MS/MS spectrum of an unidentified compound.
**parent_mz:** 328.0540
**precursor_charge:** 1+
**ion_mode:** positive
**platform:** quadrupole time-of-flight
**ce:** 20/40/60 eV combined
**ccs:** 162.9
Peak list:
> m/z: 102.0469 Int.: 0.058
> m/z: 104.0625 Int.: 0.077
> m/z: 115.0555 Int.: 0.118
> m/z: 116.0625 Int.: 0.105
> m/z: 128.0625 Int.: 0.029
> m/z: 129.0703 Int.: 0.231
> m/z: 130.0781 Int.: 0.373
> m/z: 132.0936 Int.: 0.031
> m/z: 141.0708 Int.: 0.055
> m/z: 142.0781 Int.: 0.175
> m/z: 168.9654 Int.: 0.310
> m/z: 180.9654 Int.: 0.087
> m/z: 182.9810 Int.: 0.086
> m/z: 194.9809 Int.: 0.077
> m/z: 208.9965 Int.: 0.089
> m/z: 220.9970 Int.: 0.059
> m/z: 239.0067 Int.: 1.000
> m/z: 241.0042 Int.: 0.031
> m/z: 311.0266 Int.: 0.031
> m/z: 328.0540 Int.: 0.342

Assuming [M+H]+, subtracting the adduct gives 328.0540 - 1.0073 = 327.0467 Da for the neutral.
Allowing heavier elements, C14H18BrNO3 fits at -0.9 ppm (RDBE 6).
Given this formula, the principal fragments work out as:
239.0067 C11H12BrO+, loss of C3H7NO2
208.9965 C10H10Br+, loss of C4H9NO3
180.9654 C8H6Br+, loss of C6H13NO3
168.9654 C7H6Br+, loss of C7H13NO3
142.0781 C11H10+, loss of C3H9BrNO3
130.0781 C10H10+, loss of C4H9BrNO3
129.0703 C10H9+, loss of C4H10BrNO3
Observed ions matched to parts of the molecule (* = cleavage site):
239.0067 *C1(c2cccc(Br)c2)CCOCC1
Spectrum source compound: O=C(NCCO)C1(c2cccc(Br)c2)CCOCC1, C14H18BrNO3.
